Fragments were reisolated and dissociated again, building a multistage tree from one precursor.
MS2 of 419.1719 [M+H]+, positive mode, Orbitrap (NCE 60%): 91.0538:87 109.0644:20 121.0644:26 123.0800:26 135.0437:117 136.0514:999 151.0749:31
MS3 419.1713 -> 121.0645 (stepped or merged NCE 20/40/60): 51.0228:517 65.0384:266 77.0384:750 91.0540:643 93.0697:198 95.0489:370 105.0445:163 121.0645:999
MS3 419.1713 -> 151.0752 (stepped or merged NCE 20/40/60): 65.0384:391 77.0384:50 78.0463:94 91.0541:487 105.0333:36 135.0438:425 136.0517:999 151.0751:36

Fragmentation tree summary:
C23H23N4O4+ -(C15H14N4O3)-> C8H9O+
C23H23N4O4+ -(C14H12N4O2)-> C9H11O2+
{"formula": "C23H22N4O4", "smiles": "COc1ccc(-c2nnc(-c3cccnc3NCc3cccc(OC)c3OC)o2)cc1", "name": "N-[(2,3-DIMETHOXYPHENYL)METHYL]-3-[5-(4-METHOXYPHENYL)-1,3,4-OXADIAZOL-2-YL]PYRIDIN-2-AMINE"}
